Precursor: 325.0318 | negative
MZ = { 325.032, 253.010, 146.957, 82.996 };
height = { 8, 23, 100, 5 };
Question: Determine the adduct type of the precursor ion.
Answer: [M-H]-
Question: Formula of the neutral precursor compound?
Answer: C13H14N2O4S2
Question: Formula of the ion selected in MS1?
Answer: C13H13N2O4S2-
Question: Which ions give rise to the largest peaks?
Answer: 253.010 C10H9N2O2S2-, 146.957 C4H3O2S2-, 82.996 C4H3S-
Question: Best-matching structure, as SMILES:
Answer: CC(C(=O)O)N(Cc1cccnc1)S(=O)(=O)c1ccsc1
Question: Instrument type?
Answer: Orbitrap ID-X
Question: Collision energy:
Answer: NCE 20
